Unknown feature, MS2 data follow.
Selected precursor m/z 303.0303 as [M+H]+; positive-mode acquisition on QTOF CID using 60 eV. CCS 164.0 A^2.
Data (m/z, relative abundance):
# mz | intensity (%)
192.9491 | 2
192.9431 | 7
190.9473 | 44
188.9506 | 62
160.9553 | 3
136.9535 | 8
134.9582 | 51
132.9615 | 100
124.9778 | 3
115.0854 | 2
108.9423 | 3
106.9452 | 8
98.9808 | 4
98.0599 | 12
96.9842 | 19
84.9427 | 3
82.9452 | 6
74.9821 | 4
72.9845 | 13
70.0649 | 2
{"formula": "C12H12Cl2N2O3", "smiles": "NC(=O)CC1CN(C(=O)c2c(O)cc(Cl)cc2Cl)C1", "name": "2-[1-(2,4-dichloro-6-hydroxybenzoyl)azetidin-3-yl]acetamide"}
